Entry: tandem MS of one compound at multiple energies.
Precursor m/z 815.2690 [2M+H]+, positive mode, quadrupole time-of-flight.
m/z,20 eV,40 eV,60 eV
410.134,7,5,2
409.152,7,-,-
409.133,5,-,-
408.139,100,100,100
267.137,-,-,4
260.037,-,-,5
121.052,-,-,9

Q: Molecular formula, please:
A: C22H21N3O3S
Q: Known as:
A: N-{3-[2-(pyridin-3-yl)pyrrolidine-1-carbonyl]phenyl}benzenesulfonamide
Q: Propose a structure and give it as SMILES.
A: c1ccc(S(=O)(=O)Nc2cccc(C(=O)N3CCCC3c3cccnc3)c2)cc1
